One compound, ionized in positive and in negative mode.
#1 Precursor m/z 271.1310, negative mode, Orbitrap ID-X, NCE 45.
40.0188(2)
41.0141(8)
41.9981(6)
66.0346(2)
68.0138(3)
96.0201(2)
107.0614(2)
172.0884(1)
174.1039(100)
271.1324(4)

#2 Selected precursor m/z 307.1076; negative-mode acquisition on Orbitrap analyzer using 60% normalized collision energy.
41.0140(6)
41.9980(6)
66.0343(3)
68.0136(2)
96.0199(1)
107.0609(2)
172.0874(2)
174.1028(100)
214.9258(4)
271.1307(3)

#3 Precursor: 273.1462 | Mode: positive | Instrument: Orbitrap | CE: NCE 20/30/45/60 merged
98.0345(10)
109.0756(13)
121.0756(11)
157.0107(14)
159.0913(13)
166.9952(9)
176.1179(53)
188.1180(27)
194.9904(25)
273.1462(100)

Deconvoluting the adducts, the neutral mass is 272.1383 from 271.1310 as [M-H]-; 272.1382 from 307.1076 as [M+Cl]-; 272.1389 from 273.1462 as [M+H]+.
Formula: C13H16N6O
Fragments: from the [M+H]+ precursor, 188.1180 C11H14N3+; 176.1179 C10H14N3+; 159.0913 C10H11N2+; 121.0756 C7H9N2+; 98.0345 C3H4N3O+
Smiles: O=c1[nH]nc(CNc2nc(C3CC3)nc3c2CCC3)[nH]1
